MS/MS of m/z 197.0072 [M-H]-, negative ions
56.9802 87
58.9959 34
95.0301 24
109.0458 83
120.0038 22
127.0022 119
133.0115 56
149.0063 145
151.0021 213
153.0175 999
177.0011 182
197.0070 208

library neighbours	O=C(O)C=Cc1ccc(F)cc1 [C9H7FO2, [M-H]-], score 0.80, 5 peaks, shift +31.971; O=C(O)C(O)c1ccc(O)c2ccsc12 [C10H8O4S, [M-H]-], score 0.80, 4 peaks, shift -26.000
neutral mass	198.0151
candidate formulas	C6H5F3O4 (+2.4 ppm), C9H7FO2S (-3.0 ppm), C7HF3N4 (-4.3 ppm); 5 CHNOPSFCl formulas within 5 ppm
formula	C9H7FO2S
neutral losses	FH (hydrogen fluoride) to 177.0011, CO2 (carbon dioxide) to 153.0175, CH2O2 (formic acid (or H2O + CO)) to 151.0021
rdbe	6
smiles	O=C(O)C1Cc2c(F)cccc2S1
instrument	Orbitrap ID-X, MSn scans merged into one pseudo-MS2
collision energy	stepped or merged NCE 15/20/40/60
